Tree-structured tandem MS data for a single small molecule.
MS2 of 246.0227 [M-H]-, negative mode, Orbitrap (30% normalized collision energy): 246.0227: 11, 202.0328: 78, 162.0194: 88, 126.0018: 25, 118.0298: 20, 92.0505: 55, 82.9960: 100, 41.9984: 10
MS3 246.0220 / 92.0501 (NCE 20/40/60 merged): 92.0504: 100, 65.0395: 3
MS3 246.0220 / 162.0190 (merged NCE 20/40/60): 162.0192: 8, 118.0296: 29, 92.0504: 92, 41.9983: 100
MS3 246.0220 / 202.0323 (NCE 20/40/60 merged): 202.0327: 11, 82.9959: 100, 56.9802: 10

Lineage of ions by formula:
C12H8NO3S-, minus C6H2O3S gives C6H6N-
C12H8NO3S-, minus C4H4S gives C8H4NO3-
C12H8NO3S-, minus CO2 gives C11H8NOS-
Provide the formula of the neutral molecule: C12H9NO3S
Connectivity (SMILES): O=C(O)c1cccc(NC(=O)c2cccs2)c1
